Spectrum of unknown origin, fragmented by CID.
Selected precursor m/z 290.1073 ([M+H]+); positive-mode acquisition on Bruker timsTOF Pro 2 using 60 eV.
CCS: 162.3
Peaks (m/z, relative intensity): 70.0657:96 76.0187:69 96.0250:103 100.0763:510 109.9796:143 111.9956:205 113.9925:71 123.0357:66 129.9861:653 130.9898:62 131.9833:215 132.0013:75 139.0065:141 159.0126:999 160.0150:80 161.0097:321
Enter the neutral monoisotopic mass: 289.0993
Are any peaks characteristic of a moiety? 100.0763 = methylene-morpholinium
Elemental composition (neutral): C12H17ClFN3O2
Present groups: alcohol, tertiary amine, pyridine, morpholine, aryl fluoride, aryl chloride
Which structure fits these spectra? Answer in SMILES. OC(CNc1ncc(Cl)cc1F)CN1CCOCC1
